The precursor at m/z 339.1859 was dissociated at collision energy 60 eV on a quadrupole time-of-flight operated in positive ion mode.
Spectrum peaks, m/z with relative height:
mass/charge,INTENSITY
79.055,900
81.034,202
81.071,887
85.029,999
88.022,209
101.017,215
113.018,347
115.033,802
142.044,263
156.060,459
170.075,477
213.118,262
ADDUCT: [M+H]+
PRECURSOR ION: C16H27N4O2S+
FORMULA: C16H26N4O2S
SMILES: CCc1nsc(N2CCCN(C(=O)CCC3CCCO3)CC2)n1
